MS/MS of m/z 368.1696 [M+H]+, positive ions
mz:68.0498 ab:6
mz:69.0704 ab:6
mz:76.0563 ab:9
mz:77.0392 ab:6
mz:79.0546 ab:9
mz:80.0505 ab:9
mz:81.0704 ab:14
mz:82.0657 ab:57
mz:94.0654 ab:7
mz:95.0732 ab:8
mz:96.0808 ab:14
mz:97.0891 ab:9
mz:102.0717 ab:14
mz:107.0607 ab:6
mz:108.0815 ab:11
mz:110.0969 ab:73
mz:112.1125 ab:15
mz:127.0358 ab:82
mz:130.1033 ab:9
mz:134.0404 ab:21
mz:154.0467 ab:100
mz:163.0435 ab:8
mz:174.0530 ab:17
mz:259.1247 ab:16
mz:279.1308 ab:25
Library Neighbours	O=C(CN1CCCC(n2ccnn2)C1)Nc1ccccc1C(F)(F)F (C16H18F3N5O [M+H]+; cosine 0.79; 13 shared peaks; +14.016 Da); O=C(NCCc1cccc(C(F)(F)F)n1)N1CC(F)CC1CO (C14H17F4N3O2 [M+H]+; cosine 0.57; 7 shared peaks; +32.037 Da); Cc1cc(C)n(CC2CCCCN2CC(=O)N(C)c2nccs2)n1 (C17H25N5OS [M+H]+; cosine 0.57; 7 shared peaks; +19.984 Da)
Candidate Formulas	C17H20F3N5O (+0.9 ppm), C17H23F2N5S (-5.2 ppm), C17H25F4NOS (+8.2 ppm); 57 CHNOPSFCl formulas within 10 ppm
Formula	C17H20F3N5O
Precursor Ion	C17H21F3N5O+
Fragments	279.1308 C15H17F2N2O+; 259.1247 C15H16FN2O+; 174.0530 C8H7F3N+; 154.0467 C8H6F2N+; 127.0358 C7H5F2+; 112.1125 C7H14N+; 110.0969 C7H12N+; 82.0657 C5H8N+
Rdbe	9
Groups	amide; tertiary amine; benzene ring; piperidine; trifluoromethyl
Smiles	O=C(CN1CCC(Cn2ccnn2)CC1)Nc1ccccc1C(F)(F)F
Instrument	Bruker timsTOF Pro 2
Collision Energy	60 eV
Ccs	186.7
